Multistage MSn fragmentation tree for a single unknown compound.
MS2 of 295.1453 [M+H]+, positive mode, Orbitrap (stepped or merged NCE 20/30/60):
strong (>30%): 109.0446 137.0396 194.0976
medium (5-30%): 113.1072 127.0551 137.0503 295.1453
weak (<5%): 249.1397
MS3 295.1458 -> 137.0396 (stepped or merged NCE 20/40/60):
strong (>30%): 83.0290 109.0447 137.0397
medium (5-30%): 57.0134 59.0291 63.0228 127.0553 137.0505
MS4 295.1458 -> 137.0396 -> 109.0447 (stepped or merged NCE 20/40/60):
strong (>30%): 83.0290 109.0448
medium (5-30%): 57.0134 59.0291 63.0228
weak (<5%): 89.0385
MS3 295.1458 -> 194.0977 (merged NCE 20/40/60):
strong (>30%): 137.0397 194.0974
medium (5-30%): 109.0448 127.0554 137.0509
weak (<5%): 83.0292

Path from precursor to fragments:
C15H20FN2O3+ -(C7H14N2O2)-> C8H6FO+ -(CO)-> C7H6F+
C15H20FN2O3+ -(C4H7NO2)-> C11H13FNO+
Q: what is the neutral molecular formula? C15H19FN2O3. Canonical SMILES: Cc1cc(C(=O)N2CCCN(CC(=O)O)CC2)ccc1F.
